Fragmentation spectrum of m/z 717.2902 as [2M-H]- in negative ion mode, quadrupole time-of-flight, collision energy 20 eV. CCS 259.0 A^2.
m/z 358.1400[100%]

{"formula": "C18H21N3O5", "precursor_ion": "C36H41N6O10-", "fragments": "358.1400 C18H20N3O5-"}
